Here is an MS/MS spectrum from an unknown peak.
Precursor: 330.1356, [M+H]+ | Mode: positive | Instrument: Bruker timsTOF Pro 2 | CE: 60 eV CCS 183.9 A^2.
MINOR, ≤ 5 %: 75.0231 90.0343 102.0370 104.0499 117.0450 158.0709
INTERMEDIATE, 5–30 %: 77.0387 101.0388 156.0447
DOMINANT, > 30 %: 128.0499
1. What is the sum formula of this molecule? C19H15N5O
2. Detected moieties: amide, benzene ring, pyridine
3. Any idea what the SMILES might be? Cn1cnc(-c2cccc(NC(=O)c3cccc4cccnc34)c2)n1
